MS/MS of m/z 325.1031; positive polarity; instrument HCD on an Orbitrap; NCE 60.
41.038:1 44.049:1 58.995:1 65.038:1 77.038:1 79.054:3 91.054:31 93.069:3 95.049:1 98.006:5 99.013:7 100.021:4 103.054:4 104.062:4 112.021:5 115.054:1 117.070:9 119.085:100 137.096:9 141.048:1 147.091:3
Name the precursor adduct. [M+H]+
Candidate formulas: C17H21ClO2S (+2.3 ppm), C15H20N2O2S2 (-2.5 ppm), C8H17F4N4O3P (-5.0 ppm); 37 CHNOPSFCl formulas within 5 ppm
Which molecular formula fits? C15H20N2O2S2
Substructure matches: sulfonamide; benzene ring; thiazole
Annotation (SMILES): Cc1cc(C)c(S(=O)(=O)N(C)CCc2nccs2)c(C)c1
